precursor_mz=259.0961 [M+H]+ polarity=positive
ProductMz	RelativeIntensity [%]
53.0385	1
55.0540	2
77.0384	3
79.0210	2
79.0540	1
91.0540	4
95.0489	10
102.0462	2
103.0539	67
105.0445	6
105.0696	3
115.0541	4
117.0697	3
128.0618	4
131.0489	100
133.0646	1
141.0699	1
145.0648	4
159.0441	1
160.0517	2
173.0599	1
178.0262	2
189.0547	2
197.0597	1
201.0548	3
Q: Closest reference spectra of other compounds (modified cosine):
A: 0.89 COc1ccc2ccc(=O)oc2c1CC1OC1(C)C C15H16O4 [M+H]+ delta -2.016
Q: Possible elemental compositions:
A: C7H18N2O6S (+1.0 ppm), C15H14O4 (-1.5 ppm), C10H15ClN4O2 (+1.8 ppm), C6H16FN4O4P (-1.9 ppm), C8H14N6O2S (-4.2 ppm); 12 CHNOPSFCl formulas within 5 ppm
Q: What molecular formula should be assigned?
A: C15H14O4
Q: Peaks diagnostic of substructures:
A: 77.0384 = phenyl
Q: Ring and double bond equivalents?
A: 9
Q: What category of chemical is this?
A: Coumarins and derivatives
Q: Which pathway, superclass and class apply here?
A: Shikimates and Phenylpropanoids / Coumarins
Q: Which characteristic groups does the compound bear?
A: aldehyde; methoxy; benzene ring
Q: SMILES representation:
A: COc1ccc2ccc(=O)oc2c1C(C=O)=C(C)C
Q: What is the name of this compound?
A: Murralongin
Q: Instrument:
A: Orbitrap ID-X
Q: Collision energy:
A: 60% (normalized)
